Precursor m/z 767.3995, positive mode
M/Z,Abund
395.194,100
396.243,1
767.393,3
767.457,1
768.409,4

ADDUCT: [2M+Na]+
FORMULA: C21H28N2O4
FRAGMENTS: 395.194 C21H28N2NaO4+
INSTRUMENT: Bruker timsTOF Pro 2
COLLISION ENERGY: 20 eV
CCS: 264.3
